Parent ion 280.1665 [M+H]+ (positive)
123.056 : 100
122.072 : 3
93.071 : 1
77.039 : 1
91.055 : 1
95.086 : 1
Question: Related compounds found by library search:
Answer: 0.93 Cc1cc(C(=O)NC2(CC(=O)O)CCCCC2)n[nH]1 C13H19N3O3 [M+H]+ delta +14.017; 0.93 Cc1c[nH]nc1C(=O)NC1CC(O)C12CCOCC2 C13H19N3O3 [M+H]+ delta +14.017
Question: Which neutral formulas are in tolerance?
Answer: C14H21N3O3 (+3.3 ppm), C12H18FN7 (-5.5 ppm), C8H22N7O2P (+7.0 ppm), C11H25N3O3S (-8.7 ppm), C9H19F2N7O (-9.6 ppm); 12 CHNOPSFCl formulas within 10 ppm
Question: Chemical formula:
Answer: C14H21N3O3
Question: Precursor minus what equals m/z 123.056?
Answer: C8H15NO2
Question: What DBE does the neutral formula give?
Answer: 6
Question: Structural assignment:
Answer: Cc1[nH]nc(C(=O)NC2CC(O)C23CCOCC3)c1C
Question: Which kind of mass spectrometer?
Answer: Bruker timsTOF Pro 2
Question: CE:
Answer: 40 eV
Question: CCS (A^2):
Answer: 165.1
